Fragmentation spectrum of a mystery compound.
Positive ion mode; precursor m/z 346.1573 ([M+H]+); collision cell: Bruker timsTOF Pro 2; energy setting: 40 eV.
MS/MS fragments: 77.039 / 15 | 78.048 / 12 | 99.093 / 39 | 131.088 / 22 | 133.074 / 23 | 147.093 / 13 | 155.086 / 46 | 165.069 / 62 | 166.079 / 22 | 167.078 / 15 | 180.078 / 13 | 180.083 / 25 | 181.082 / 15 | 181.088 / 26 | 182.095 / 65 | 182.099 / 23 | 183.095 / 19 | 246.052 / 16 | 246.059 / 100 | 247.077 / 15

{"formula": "C18H23N3O2S", "smiles": "O=S(=O)(Nc1cccc(CN2CCN(C)CC2)c1)c1ccccc1"}
